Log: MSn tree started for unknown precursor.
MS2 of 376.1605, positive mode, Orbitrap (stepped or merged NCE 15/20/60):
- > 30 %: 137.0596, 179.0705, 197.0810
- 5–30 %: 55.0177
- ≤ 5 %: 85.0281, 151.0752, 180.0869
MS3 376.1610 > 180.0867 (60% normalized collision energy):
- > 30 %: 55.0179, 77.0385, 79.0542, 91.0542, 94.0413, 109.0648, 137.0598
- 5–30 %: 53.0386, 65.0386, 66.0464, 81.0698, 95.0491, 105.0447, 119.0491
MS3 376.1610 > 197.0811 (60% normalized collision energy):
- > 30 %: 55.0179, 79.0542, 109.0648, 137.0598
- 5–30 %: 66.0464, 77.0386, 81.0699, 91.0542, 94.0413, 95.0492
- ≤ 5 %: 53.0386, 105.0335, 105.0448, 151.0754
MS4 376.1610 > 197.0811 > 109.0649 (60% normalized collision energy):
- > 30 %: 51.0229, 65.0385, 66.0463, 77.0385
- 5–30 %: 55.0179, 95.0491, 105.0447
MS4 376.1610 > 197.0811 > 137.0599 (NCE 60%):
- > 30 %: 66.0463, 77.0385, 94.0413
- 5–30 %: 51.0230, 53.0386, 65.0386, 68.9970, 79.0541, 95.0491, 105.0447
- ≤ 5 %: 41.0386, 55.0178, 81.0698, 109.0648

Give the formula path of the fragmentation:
C16H26NO9+ -(C6H13NO5)-> C10H13O4+ -(C3H4O3)-> C7H9O+
C16H26NO9+ -(C6H13NO5)-> C10H13O4+ -(C2H4O2)-> C8H9O2+
Ion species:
[M+NH4]+
Deduce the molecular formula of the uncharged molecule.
C16H22O9
Annotated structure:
COc1ccc(CCC(=O)O)c(OC2OC(CO)C(O)C(O)C2O)c1
Name:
3-(2-Glucosyloxy-4-Methoxyphenyl)propanoic acid
